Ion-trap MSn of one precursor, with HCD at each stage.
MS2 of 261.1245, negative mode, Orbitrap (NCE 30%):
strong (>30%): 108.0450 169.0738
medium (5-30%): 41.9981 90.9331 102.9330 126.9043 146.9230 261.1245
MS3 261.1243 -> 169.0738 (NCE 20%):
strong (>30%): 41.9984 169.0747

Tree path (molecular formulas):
C14H17N2O3- -(C6H6N)-> C8H11NO3-
adduct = [M-H]-
formula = C14H18N2O3
smiles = c1ccncc1CONC(=O)C12CCCC1OCC2
